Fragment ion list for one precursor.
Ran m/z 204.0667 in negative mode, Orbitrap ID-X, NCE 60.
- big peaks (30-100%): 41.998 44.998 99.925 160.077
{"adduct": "[M-H]-", "formula": "C11H11NO3", "smiles": "O=C(O)c1ccc(C(=O)NC2CC2)cc1", "name": "4-(cyclopropylcarbamoyl)benzoic acid"}
